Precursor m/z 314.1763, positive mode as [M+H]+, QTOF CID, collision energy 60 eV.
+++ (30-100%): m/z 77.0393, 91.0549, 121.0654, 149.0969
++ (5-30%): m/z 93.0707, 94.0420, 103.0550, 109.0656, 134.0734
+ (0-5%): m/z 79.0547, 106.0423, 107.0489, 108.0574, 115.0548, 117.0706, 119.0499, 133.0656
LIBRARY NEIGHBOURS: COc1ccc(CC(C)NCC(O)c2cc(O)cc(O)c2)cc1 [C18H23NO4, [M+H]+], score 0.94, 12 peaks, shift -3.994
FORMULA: C19H23NO3
DIAGNOSTIC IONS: 77.0393 = phenyl
SMILES: COc1ccc(C(C)(C)C(=O)N2CCCc3occc3C2)cc1
